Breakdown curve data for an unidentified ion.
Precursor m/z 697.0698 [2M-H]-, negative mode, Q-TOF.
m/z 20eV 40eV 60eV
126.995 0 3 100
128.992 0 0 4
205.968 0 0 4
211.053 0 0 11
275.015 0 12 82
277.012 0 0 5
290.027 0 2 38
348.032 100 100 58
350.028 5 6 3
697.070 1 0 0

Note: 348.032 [C13H15ClNO6S-] is the top peak at low CE, replaced by 126.995 [C6H4ClO-] once the energy is high.
1. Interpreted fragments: 348.032 C13H15ClNO6S-; 290.027 C11H13ClNO4S-; 275.015 C11H12ClO4S-; 211.053 C11H12ClO2-; 126.995 C6H4ClO-
2. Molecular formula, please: C13H16ClNO6S
3. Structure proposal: C1COCC1COc1ccc(Cl)cc1S(=O)(=O)NCC(=O)O
